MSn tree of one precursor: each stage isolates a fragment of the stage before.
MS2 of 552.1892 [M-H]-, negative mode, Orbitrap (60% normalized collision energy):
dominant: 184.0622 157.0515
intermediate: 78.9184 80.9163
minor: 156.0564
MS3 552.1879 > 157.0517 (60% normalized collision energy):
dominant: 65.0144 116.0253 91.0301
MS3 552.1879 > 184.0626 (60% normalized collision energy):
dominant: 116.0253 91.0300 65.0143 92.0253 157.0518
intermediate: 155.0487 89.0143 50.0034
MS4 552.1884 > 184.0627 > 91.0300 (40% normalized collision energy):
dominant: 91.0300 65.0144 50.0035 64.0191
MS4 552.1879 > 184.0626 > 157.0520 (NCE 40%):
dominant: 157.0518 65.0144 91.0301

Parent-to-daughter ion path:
C26H22F4N9O- -(C18H17F4N5O)-> C8H5N4-
C26H22F4N9O- -(C17H16F4N4O)-> C9H6N5- -(C4H3N3)-> C5H3N2-
C26H22F4N9O- -(C17H16F4N4O)-> C9H6N5- -(CHN)-> C8H5N4-
Which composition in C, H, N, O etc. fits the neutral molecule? C26H23F4N9O
Based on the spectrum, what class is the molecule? Organoheterocyclic compounds > Pyridines and derivatives > Pyridinecarboxylic acids and derivatives
Top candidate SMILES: c1cnc(C(F)(F)F)c(F)c1C(=O)N1CCC(N2CC(CC#N)(n3cc(-c4ncnc5[nH]ccc45)cn3)C2)CC1
Proposed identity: Itacitinib
